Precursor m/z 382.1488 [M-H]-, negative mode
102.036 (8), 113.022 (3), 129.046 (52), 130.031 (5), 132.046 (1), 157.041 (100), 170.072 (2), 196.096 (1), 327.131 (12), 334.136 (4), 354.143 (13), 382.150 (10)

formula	C20H19F2N5O
fragments	130.031 C8H4NO-
rdbe	13
smiles	O=C(Cc1ccc(-n2cnnn2)cc1)N1CCC(c2cccc(F)c2F)CC1
instrument	Bruker timsTOF Pro 2
collision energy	20/40/60 eV combined
ccs	199.6
